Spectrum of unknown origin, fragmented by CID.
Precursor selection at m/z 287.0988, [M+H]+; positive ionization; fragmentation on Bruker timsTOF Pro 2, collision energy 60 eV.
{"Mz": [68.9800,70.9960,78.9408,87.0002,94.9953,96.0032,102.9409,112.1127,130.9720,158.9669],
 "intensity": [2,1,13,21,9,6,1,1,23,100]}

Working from [M+H]+: M = 287.0988 - 1.0073 = 286.0915 Da.
Mass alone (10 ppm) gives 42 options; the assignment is C13H19ClN2OS, error +3.0 ppm, RDBE 5.
Product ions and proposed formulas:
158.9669 C6H4ClOS+, loss of C7H16N2
130.9720 C5H4ClS+, loss of C8H16N2O
96.0032 C5H4S+, loss of C8H16ClN2O
94.9953 C5H3S+, loss of C8H17ClN2O
Bond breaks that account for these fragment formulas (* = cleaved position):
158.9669 *C(=O)c1scc(C)c1Cl
130.9720 *c1scc(C)c1Cl
96.0032 *c1scc(C)c1*
94.9953 *c1scc(C)c1*
Assigned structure Cc1csc(C(=O)N2CCCC(CCN)C2)c1Cl; molecular formula C13H19ClN2OS.
